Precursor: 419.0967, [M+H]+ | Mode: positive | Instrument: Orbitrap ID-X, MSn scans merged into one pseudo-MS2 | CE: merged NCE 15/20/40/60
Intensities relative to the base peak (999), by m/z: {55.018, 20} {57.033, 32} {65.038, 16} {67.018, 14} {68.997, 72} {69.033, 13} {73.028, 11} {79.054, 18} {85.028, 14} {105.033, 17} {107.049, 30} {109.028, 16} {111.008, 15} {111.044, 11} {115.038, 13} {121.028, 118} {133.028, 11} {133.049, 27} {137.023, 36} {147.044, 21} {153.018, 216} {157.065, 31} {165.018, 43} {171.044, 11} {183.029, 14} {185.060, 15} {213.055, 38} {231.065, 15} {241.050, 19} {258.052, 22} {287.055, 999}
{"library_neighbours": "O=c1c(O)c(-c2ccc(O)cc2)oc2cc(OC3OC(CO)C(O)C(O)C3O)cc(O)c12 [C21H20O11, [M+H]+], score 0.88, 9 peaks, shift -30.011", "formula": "C20H18O10", "precursor_ion": "C20H19O10+", "np_class": "Shikimates and Phenylpropanoids > Flavonoids > Flavonols", "smiles": "c12c(O)cc(O)cc1oc(-c1ccc(O)cc1)c(OC1OC(CO)C(O)C1O)c2=O", "name": "Juglanin"}
